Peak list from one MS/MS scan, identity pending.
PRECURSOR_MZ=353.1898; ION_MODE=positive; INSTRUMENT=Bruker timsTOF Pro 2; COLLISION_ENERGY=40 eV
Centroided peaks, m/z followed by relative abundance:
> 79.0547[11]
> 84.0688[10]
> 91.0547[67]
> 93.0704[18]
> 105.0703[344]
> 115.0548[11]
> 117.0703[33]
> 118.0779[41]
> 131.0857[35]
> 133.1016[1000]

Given [M+H]+, one obtains M = 353.1898 - 1.0073 = 352.1825 Da.
44 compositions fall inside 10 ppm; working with C18H28N2O3S (+1.3 ppm; RDBE 6).
Annotated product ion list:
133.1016 C10H13+, loss of C8H16N2O3S
131.0857 C10H11+, loss of C8H18N2O3S
118.0779 C9H10+, loss of C9H19N2O3S
117.0703 C9H9+, loss of C9H20N2O3S
105.0703 C8H9+, loss of C10H20N2O3S
91.0547 C7H7+, loss of C11H22N2O3S; benzyl/tropylium
Q: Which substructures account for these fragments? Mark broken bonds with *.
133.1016 *Cc1ccc(C(C)C)cc1
131.0857 *Cc1ccc(C(C)C)cc1
118.0779 *c1ccc(C(C)C)cc1
117.0703 *c1ccc(C(C)C)cc1
Assigned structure CC(C)c1ccc(CN2CCN(C3CS(=O)(=O)CC3O)CC2)cc1; molecular formula C18H28N2O3S.
